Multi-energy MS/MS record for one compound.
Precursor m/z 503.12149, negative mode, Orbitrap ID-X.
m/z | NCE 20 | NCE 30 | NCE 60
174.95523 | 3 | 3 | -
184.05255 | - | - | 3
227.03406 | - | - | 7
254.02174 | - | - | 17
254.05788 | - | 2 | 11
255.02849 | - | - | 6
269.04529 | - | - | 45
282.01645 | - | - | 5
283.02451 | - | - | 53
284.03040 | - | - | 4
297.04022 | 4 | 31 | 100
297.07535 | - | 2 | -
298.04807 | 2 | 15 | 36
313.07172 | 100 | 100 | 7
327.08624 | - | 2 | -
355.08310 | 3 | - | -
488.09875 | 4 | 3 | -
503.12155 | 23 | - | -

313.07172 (C17H13O6-) rules the low-energy spectrum, and 297.04022 (C16H9O6-) rules the high-energy one.
What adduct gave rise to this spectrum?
[M-H]-
Annotate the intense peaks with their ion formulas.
313.07172 C17H13O6-, 298.04807 C16H10O6-, 297.04022 C16H9O6-, 269.04529 C15H9O5-, 254.05788 C15H10O4-
What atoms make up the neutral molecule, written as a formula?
C24H24O12
Compound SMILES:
COC(=O)C1OC(Oc2cc3oc(-c4ccc(OC)cc4)cc(=O)c3c(O)c2OC)C(O)C(O)C1O
Compound:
Comanthosid A
Which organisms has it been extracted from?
Comanthosphace japonica
